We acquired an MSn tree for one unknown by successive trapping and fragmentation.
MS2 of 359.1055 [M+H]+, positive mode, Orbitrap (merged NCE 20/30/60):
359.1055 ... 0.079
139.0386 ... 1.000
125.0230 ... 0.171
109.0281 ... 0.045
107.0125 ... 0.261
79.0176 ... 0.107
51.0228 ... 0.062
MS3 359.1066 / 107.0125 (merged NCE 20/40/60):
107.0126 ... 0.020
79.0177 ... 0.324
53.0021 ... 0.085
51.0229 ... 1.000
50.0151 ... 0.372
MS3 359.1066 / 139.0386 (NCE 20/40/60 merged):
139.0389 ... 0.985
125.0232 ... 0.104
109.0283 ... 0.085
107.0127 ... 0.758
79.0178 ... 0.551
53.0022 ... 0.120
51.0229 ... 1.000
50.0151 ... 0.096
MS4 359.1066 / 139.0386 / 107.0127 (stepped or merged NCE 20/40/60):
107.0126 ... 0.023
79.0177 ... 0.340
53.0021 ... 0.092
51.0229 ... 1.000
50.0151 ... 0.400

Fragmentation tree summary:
C18H19N2O4S+, minus C12H16N2O2S gives C6H3O2+
C18H19N2O4S+, minus C11H12N2OS gives C7H7O3+, minus CH4O gives C6H3O2+
{"formula": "C18H18N2O4S", "smiles": "COC(=O)c1coc(Cn2cnc3sc4c(c3c2=O)CCC(C)C4)c1"}
